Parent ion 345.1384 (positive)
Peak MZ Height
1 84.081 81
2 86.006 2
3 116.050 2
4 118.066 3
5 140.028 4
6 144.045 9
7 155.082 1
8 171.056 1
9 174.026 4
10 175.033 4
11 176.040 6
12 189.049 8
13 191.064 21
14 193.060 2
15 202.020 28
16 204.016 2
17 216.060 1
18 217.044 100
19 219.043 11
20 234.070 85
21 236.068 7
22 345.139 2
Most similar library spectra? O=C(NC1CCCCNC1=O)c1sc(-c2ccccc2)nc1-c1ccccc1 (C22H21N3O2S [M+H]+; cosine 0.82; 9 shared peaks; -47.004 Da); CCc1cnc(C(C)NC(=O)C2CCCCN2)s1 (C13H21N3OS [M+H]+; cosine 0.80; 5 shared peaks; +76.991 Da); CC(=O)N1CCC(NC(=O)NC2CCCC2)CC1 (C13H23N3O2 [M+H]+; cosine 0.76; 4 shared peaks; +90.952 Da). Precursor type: [M+H]+. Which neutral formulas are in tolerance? C17H20N4O2S (+1.2 ppm), C14H26F2O3S2 (+5.8 ppm), C10H20F3N6O2P (-7.6 ppm), C13H22F2O8 (+8.3 ppm), C12H18F2N8S (-9.3 ppm); 72 CHNOPSFCl formulas within 10 ppm. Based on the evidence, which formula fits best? C17H20N4O2S. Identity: 2-(methylsulfanyl)-N-(2-oxoazepan-3-yl)-1-phenyl-1H-imidazole-5-carboxamide. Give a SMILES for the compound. CSc1ncc(C(=O)NC2CCCCNC2=O)n1-c1ccccc1. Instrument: Bruker timsTOF Pro 2. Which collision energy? 40 eV. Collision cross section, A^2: 182.0.
